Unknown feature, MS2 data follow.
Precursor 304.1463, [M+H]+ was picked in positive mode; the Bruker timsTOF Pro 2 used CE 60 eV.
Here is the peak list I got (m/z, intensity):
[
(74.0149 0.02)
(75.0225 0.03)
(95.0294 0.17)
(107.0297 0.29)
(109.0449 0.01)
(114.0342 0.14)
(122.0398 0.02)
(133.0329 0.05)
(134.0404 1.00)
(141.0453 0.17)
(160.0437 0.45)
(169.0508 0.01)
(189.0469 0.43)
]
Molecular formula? C16H18FN3O2. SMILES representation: CCC1CN(C(=O)c2ccn(-c3ccc(F)cc3)n2)CCO1.
